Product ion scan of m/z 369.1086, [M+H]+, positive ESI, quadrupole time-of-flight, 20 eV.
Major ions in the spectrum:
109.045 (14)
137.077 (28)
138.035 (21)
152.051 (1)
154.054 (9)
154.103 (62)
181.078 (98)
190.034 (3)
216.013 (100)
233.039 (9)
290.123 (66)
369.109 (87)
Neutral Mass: 368.1006
Formula: C17H18F2N2O3S
Diagnostic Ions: 109.045 = fluorobenzyl
Groups: amide, aniline nitrogen, sulfonamide, benzene ring, aryl fluoride
Smiles: c1ccc(CC(C)NC(=O)c2cc(F)ccc2NS(C)(=O)=O)c(F)c1
